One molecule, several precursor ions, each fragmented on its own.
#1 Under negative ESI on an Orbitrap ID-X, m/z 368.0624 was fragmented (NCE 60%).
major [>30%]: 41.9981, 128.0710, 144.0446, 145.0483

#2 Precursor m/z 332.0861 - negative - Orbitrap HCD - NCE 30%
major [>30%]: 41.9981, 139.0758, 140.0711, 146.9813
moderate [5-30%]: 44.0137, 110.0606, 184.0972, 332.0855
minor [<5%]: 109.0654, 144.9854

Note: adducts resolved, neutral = 333.0930 from 368.0624 as [M+Cl]-; 333.0934 from 332.0861 as [M-H]-.
{"formula": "C15H18ClF2NO3", "fragments": "from the [M-H]- precursor, 146.9813 C6H2ClF2-, 140.0711 C7H10NO2-, 139.0758 C8H11O2-, 44.0137 CH2NO-, 41.9981 CNO-", "smiles": "O=C(NC(CCO)C1CCOCC1)c1cc(F)c(F)cc1Cl"}
